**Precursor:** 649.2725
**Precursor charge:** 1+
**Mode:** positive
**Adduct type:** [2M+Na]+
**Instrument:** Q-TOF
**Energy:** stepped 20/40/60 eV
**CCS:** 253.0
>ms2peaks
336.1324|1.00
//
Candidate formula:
C17H19N3O3
Peak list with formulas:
336.1324 C17H19N3NaO3+
